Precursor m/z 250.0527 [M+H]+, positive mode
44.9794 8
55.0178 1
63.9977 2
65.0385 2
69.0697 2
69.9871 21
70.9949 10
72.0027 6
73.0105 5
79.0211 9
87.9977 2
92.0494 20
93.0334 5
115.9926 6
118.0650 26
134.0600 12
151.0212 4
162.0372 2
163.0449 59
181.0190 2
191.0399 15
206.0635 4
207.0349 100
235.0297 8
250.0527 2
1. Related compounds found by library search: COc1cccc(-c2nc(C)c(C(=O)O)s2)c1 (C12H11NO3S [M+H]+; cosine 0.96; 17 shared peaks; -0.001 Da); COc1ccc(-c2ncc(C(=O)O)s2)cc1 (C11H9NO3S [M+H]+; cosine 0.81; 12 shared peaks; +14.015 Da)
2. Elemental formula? C12H11NO3S
3. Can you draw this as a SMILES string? COc1ccc(-c2nc(C)c(C(=O)O)s2)cc1
4. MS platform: Orbitrap ID-X
5. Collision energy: NCE 60%
